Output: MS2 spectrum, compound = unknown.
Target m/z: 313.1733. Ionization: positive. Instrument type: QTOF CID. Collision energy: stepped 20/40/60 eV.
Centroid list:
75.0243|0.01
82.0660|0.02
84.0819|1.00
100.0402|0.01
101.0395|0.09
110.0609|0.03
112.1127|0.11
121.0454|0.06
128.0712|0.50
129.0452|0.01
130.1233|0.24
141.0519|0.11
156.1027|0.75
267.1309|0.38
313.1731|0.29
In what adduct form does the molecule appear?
[M+H]+
State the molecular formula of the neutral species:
C16H22F2N2O2
Structure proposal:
CCOC1CCN(C(=O)NCCc2ccc(F)cc2F)CC1
